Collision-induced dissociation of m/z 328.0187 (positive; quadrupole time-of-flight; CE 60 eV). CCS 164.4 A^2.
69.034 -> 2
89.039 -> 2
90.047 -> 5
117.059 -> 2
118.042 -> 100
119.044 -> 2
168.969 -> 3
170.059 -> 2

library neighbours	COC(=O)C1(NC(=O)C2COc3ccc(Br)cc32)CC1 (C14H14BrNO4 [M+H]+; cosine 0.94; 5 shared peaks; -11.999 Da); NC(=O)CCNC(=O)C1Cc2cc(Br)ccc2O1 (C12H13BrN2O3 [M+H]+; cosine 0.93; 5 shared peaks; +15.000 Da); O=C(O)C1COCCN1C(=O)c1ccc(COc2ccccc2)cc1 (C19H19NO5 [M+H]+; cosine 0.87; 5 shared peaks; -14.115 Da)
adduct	[M+H]+
formula	C13H14BrNO4
smiles	O=C(NC1COCC1O)C1COc2ccc(Br)cc21
